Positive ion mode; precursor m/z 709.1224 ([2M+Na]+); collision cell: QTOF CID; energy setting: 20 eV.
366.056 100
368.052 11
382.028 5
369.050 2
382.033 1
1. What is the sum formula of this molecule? C13H17N3O4S2
